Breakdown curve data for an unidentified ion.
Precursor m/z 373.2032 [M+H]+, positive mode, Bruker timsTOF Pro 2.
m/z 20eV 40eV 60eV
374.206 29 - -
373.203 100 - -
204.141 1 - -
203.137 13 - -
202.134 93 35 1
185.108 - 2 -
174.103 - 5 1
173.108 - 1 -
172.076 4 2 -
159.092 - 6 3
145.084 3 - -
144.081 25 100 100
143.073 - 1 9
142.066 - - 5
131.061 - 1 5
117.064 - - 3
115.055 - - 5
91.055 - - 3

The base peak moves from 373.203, C23H25N4O+, at the lowest energy to 144.081, C10H10N+, at the highest.
1. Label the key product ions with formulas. 202.134 C12H16N3+, 144.081 C10H10N+
2. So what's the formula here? C23H24N4O
3. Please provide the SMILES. Cc1cccc2c(CC(=O)N3CCCN(c4ccccc4C#N)CC3)c[nH]c12
